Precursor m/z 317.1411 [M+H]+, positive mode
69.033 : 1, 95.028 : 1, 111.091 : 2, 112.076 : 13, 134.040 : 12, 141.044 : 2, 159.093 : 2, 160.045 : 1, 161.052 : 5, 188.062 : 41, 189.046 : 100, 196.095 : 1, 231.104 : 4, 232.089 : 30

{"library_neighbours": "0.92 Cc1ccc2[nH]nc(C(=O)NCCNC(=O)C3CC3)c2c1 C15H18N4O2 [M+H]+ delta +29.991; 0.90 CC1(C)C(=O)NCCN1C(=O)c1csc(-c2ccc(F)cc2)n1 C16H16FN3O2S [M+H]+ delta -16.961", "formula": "C16H17FN4O2", "precursor_ion": "C16H18FN4O2+", "fragments": "232.089 C12H11FN3O+, 189.046 C10H6FN2O+, 188.062 C10H7FN3+, 161.052 C9H6FN2+, 112.076 C6H10NO+", "rdbe": "10", "smiles": "CC1(C)C(=O)NCCN1C(=O)c1ccn(-c2ccc(F)cc2)n1", "name": "4-[1-(4-fluorophenyl)-1H-pyrazole-3-carbonyl]-3,3-dimethylpiperazin-2-one", "instrument": "Bruker timsTOF Pro 2", "collision_energy": "40 eV", "ccs": "175.5"}
